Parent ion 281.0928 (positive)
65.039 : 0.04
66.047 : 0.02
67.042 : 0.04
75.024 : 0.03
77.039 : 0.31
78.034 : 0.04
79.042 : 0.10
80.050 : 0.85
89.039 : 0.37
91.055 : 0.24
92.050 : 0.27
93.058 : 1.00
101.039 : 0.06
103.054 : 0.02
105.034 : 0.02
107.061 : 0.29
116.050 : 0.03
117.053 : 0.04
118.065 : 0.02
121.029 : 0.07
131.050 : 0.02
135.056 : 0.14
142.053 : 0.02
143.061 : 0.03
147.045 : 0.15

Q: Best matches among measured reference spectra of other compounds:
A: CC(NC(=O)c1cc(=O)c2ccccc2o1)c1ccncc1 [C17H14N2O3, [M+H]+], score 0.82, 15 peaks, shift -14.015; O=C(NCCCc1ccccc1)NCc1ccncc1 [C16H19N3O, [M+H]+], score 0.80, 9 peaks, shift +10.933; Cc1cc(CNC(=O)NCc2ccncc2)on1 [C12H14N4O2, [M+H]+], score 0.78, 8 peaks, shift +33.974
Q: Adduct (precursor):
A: [M+H]+
Q: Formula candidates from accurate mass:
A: C16H12N2O3 (+2.6 ppm), C14H14F2N2S (+3.4 ppm), C8H16N4O5S (+4.9 ppm), C10H14F2N2O5 (-5.5 ppm), C8H17ClN6OS (-6.4 ppm); 36 CHNOPSFCl formulas within 10 ppm
Q: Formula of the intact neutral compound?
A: C16H12N2O3
Q: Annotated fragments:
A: 147.045 C9H7O2+; 135.056 C7H7N2O+; 107.061 C6H7N2+; 93.058 C6H7N+; 92.050 C6H6N+; 80.050 C5H6N+; 79.042 C5H5N+; 77.039 C6H5+
Q: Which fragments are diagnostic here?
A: 77.039 = phenyl
Q: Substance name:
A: 4-oxo-N-[(pyridin-4-yl)methyl]-4H-chromene-2-carboxamide
Q: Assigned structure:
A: O=C(NCc1ccncc1)c1cc(=O)c2ccccc2o1
Q: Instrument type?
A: Bruker timsTOF Pro 2
Q: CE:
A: 60 eV
Q: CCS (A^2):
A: 176.1
